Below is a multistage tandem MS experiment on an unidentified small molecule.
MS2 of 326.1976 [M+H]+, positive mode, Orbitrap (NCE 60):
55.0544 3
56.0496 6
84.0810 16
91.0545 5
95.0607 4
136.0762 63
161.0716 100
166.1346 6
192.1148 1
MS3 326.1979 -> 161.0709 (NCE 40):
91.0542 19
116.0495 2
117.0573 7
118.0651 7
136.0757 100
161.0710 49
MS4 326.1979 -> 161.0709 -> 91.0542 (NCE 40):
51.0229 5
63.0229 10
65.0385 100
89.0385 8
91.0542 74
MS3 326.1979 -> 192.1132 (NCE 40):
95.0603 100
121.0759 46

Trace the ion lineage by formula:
C18H24N5O+ -(C9H15N3)-> C9H9N2O+
C18H24N5O+ -(C8H10N2)-> C10H14N3O+
1. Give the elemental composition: C18H23N5O
2. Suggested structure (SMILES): Cn1nccc1C1CCN(C(=O)Nc2ccc3c(n2)CCC3)CC1
